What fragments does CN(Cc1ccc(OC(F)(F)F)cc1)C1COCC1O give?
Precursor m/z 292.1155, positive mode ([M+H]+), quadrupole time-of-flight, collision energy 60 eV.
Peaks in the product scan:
strong (>30%): 68.996 109.046 175.037 [C8H6F3O+]
medium (5-30%): 83.030 127.036 [C7H5F2+]
weak (<5%): 78.048 89.039
